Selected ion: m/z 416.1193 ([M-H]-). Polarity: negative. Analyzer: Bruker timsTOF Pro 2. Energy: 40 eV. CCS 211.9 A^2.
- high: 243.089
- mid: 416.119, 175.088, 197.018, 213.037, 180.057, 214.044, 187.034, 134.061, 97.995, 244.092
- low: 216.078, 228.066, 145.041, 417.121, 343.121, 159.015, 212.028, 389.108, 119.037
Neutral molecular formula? C22H19N5O2S
Does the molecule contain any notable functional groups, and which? amide; nitrile; benzene ring; pyridine; thiazole
Any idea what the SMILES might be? CC(C)c1cc(C(=O)Nc2ncc(Cc3ccc(C#N)cc3)s2)c2c(C)noc2n1
